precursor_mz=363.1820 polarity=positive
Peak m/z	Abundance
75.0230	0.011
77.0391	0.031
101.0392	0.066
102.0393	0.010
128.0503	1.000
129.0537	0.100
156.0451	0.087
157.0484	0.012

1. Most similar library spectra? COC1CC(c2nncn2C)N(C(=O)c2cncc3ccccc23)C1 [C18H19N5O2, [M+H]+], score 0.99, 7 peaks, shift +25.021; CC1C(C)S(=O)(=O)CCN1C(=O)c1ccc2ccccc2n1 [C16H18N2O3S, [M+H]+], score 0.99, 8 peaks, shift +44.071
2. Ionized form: [M+H]+
3. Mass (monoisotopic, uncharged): 362.1743
4. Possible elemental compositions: C21H22N4O2 (+1.2 ppm), C16H20F2N8 (-8.8 ppm), C13H23FN6O5 (+9.2 ppm); 68 CHNOPSFCl formulas within 10 ppm
5. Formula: C21H22N4O2
6. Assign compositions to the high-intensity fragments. 156.0451 C10H6NO+, 128.0503 C9H6N+, 77.0391 C6H5+
7. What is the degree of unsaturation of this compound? 13
8. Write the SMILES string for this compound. CC(C)c1nnc(C23CCC2CCN3C(=O)c2cncc3ccccc23)o1
9. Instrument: Bruker timsTOF Pro 2
10. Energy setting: 60 eV
11. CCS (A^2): 184.4
